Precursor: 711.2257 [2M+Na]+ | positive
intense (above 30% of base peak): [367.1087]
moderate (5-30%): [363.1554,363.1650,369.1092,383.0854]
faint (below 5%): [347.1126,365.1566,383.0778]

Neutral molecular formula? C18H20N2O3S. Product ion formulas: 367.1087 C18H20N2NaO3S+. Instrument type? Bruker timsTOF Pro 2. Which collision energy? 20 eV. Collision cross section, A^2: 257.9.
